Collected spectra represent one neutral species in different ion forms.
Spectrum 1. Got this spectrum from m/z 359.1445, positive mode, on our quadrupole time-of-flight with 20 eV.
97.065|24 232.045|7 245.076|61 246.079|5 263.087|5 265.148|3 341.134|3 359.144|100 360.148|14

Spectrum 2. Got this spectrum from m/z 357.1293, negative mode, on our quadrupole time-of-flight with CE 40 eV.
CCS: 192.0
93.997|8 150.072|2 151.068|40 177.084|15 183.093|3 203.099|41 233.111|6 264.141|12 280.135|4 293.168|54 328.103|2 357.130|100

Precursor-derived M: 358.1372 from 359.1445 as [M+H]+, 358.1366 from 357.1293 as [M-H]-.
Composition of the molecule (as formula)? C16H23FN2O4S. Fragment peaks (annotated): from the [M+H]+ precursor, 263.087 C10H16FN2O3S+, 245.076 C10H14FN2O2S+, 232.045 C9H11FNO3S+, 97.065 C6H9O+. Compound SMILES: CNS(=O)(=O)c1ccc(N2CC(C)OC3(CCOCC3)C2)c(F)c1.
